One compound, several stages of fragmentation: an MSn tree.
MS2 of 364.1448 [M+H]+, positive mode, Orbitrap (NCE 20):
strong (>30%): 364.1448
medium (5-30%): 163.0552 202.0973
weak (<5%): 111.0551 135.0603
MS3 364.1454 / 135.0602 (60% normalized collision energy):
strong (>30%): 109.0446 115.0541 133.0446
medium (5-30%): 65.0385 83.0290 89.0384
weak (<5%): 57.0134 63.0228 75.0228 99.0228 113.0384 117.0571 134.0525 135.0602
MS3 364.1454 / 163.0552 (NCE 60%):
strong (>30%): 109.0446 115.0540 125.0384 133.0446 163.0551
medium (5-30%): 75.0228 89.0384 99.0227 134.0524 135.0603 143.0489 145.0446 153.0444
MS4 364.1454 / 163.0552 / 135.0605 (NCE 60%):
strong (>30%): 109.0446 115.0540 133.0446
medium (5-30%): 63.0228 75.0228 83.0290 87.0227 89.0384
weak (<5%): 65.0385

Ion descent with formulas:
C21H19FN3O2+, minus C12H11N3O2 gives C9H8F+
C21H19FN3O2+, minus C11H11N3O gives C10H8FO+, minus CO gives C9H8F+
- Neutral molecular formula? C21H18FN3O2
- SMILES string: Cc1ccnc(Oc2ccc(NC(=O)C3CC3c3ccc(F)cc3)cc2)n1
